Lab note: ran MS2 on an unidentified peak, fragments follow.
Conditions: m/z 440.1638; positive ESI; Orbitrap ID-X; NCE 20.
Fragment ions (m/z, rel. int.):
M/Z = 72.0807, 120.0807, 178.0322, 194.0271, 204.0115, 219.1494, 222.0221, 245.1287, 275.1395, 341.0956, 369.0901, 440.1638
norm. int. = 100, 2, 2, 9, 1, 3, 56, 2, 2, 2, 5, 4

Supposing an [M+H]+ ion, M works out to 440.1638 - 1.0073 = 439.1565 Da.
Elemental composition C23H25N3O4S (-0.1 ppm, RDBE 13), picked from 101 formulas within 5 ppm.
What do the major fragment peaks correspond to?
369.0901 C19H17N2O4S+, loss of pyrrolidine (C4H9N)
222.0221 C10H8NO3S+, loss of C13H18N2O
219.1494 C13H19N2O+, loss of C10H7NO3S
194.0271 C9H8NO2S+, loss of C14H18N2O2
72.0807 C4H10N+, loss of C19H16N2O4S
Substructures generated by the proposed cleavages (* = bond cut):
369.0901 *C(=O)C(Cc1ccccc1)NC(=O)C(O)C(O)c1nc2ccccc2s1
222.0221 *C(=O)C(O)C(O)c1nc2ccccc2s1
219.1494 *NC(Cc1ccccc1)C(=O)N1CCCC1
194.0271 *C(O)C(O)c1nc2ccccc2s1
Match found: C23H25N3O4S / O=C(NC(Cc1ccccc1)C(=O)N1CCCC1)C(O)C(O)c1nc2ccccc2s1
